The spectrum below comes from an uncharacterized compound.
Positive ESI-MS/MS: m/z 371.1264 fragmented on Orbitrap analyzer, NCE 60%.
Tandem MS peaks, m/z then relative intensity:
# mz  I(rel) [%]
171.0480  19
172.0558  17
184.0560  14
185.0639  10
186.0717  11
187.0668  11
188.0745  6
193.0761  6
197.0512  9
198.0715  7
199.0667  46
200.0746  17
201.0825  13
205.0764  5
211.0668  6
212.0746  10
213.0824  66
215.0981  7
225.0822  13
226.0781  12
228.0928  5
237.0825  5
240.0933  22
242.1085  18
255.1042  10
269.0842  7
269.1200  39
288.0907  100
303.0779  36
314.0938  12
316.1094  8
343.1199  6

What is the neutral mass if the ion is [M+H]+? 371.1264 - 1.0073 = 370.1191 Da.
Formula: C17H15FN6O3, +0.4 ppm, RDBE 13 (one of 57 candidates at 5 ppm).
Top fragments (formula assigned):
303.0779 C16H8FN6+, loss of CH8O3
225.0822 C14H10FN2+, loss of C3H6N4O3
213.0824 C13H10FN2+, loss of C4H6N4O3
201.0825 C12H10FN2+, loss of C5H6N4O3
200.0746 C12H9FN2+, loss of C5H7N4O3
199.0667 C12H8FN2+, loss of C5H8N4O3
184.0560 C12H7FN+, loss of C5H9N5O3
172.0558 C11H7FN+, loss of C6H9N5O3
171.0480 C11H6FN+, loss of C6H10N5O3
Fragmentation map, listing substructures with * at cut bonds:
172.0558 *c1ccc(-c2ccc(*)nc2)c(F)c1
171.0480 *c1ccc(-c2ccc(*)nc2)c(F)c1
Answer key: Tedizolid (C17H15FN6O3); SMILES Cn1nnc(-c2ccc(-c3ccc(N4CC(CO)OC4=O)cc3F)cn2)n1
